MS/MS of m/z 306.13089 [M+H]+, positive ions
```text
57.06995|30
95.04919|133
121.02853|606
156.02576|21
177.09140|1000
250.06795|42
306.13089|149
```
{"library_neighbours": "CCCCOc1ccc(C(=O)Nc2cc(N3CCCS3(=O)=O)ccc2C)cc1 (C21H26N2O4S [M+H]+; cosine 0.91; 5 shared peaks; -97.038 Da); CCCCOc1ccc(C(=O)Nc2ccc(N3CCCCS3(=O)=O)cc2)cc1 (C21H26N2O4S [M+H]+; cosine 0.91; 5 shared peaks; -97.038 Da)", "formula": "C17H17F2NO2", "fragments": "177.09140 C11H13O2+; 121.02853 C7H5O2+; 95.04919 C6H7O+", "diagnostic_ions": "57.06995 = butyl cation", "smiles": "CCCCOc1ccc(C(=O)Nc2ccc(F)cc2F)cc1", "instrument": "Orbitrap ID-X", "collision_energy": "NCE 30%"}
